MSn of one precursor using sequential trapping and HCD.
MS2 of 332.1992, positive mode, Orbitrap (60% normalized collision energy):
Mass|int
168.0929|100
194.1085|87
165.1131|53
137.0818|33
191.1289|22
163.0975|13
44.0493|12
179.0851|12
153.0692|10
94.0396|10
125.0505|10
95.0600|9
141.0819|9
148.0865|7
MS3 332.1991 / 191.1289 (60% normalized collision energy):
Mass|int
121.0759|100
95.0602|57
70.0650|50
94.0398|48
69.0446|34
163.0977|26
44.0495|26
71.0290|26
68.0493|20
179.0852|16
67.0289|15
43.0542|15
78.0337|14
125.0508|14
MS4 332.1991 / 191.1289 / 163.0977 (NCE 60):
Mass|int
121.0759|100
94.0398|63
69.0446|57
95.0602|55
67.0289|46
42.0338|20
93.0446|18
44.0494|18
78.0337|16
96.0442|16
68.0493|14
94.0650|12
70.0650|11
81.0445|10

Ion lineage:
C16H23FN7+, minus C6H8FN3 gives C10H15N4+, minus C2H4 gives C8H11N4+
Adduct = [M+H]+
Formula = C16H22FN7
Smiles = CCNc1nccc(N2CCN(c3ncnc(CC)c3F)CC2)n1
